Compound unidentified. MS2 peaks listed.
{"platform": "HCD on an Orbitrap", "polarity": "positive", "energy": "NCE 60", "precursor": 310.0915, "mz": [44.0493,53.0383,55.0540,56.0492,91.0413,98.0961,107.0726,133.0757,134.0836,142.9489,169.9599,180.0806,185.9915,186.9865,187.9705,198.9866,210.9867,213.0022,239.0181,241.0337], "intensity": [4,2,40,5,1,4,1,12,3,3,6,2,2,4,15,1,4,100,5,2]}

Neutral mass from [M+H]+: 310.0915 - 1.0073 = 309.0842 Da.
The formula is C14H20BrN3 (+0.5 ppm, RDBE 6).
Main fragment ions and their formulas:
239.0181 C10H12BrN2+, loss of C4H9N
213.0022 C8H10BrN2+, loss of C6H11N
169.9599 C6H5BrN+, loss of C8H16N2
133.0757 C8H9N2+, loss of C6H12BrN
56.0492 C3H6N+, loss of C11H15BrN2
55.0540 C4H7+, loss of C10H14BrN3
44.0493 C2H6N+, loss of C12H15BrN2
Assign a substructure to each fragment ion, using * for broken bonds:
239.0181 *CCN(CC*)c1ccc(Br)c(C)n1
169.9599 *c1ccc(Br)c(C)n1
55.0540 *CC1CC1
Correct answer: Cc1nc(N2CCN(CC3CC3)CC2)ccc1Br with formula C14H20BrN3
